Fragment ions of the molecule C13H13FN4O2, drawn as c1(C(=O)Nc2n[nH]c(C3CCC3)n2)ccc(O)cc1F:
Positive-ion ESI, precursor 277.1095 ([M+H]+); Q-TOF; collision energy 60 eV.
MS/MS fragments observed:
83.0300  48;
94.0409  2;
111.0250  20;
111.0674  26;
123.0249  3;
137.0472  4;
138.0358  6;
139.0201  100;
231.0689  8
